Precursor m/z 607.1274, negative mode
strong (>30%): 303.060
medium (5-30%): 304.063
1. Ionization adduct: [2M-H]-
2. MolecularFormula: C12H11F3N2O4
3. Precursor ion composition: C24H21F6N4O8-
4. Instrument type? Bruker timsTOF Pro 2
5. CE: 20 eV
6. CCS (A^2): 225.9
